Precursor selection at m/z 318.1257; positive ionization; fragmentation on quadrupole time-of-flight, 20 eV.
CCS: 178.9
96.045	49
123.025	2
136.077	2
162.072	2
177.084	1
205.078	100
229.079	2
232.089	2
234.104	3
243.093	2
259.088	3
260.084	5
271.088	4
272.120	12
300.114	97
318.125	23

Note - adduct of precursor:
[M+H]+
Candidate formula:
C16H16FN3O3
Neutral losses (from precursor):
H2O (water) to 300.114
Functional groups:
amide, alcohol, benzene ring, aryl fluoride
Tentative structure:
C1N(C(=O)C(O)C=C)CC1(C)c1nnc(-c2cccc(F)c2)o1
